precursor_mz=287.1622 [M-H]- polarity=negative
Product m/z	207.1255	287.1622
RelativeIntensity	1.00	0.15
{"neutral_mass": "288.1699", "formula": "C14H20N6O", "smiles": "n1ccc(CN2CC(OC)CC2c2nc(C3CC3)n[nH]2)[nH]1", "instrument": "Bruker timsTOF Pro 2", "collision_energy": "20 eV", "ccs": "171.4"}
